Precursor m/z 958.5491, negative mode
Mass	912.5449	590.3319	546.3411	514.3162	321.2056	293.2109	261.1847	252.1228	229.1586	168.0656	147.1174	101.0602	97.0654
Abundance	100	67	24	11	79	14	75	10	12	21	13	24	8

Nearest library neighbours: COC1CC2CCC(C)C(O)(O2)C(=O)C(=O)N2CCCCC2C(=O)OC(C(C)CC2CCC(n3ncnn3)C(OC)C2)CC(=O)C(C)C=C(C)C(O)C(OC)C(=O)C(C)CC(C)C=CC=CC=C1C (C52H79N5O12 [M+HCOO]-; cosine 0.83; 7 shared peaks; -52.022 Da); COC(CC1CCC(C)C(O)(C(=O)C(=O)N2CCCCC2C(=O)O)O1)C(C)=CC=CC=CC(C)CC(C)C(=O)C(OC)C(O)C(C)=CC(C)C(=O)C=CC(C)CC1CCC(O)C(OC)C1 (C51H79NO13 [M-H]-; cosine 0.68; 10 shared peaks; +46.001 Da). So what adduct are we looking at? [M+HCOO]-. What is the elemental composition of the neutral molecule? C51H79NO13. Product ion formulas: 912.5449 C51H78NO13-; 101.0602 C5H9O2-; 97.0654 C6H9O-. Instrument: Orbitrap ID-X. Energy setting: 20% (normalized).
